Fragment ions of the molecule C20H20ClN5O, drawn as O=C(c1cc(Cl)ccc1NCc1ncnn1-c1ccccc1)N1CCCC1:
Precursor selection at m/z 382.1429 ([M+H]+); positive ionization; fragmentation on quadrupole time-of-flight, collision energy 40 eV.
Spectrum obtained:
# mass	INTENSITY	Annotation
84.0813	124
146.0717	765	C8H8N3+
156.0560	63	C9H6N3+
166.0057	1000	C8H5ClNO+
168.0214	477	C8H7ClNO+
237.0796	82	C12H14ClN2O+
283.0748	131	C15H12ClN4+
311.0699	860	C16H12ClN4O+
Collision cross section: 192.7
